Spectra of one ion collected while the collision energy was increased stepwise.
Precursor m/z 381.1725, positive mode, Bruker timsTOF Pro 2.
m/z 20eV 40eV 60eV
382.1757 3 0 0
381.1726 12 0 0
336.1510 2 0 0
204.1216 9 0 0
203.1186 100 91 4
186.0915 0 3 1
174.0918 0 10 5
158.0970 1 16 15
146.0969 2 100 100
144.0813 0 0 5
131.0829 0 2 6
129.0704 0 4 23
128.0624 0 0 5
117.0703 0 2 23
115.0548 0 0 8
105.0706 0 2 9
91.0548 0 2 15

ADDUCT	[M+H]+
FRAGMENTS	174.0918 C11H12NO+; 158.0970 C11H12N+; 146.0969 C10H12N+; 129.0704 C10H9+; 117.0703 C9H9+
FORMULA	C21H21FN4O2
SMILES	c1ccc(Cc2noc(CN3CCC(C(N)=O)(c4ccccc4)C3)n2)cc1F
